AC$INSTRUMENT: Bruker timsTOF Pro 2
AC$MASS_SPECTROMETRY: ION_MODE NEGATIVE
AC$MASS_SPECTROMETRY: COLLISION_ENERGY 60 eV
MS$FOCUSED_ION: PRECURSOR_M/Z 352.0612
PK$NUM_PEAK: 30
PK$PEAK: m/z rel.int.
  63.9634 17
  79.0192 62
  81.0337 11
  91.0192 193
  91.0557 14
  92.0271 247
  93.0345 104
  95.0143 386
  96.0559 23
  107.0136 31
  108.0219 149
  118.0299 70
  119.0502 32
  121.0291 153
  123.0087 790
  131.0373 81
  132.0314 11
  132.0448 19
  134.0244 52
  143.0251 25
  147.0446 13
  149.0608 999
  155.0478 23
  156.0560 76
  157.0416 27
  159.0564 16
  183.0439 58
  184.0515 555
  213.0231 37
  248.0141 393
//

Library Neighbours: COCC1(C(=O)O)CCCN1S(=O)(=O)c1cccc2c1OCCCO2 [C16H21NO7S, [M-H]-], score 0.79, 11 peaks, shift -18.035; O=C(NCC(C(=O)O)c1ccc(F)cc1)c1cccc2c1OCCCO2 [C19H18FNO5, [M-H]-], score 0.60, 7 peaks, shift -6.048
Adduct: [M-H]-
Candidate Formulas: C14H15N3O6S (+0.9 ppm), C9H13ClF5N5O2 (+1.9 ppm), C15H16FN3O2S2 (+4.8 ppm), C13H18Cl2FN3O3 (-6.9 ppm), C10H17ClN5O5P (+8.2 ppm); 119 CHNOPSFCl formulas within 10 ppm
Formula: C14H15N3O6S
Smiles: Cn1ncc(NS(=O)(=O)c2cccc3c2OCCCO3)c1C(=O)O
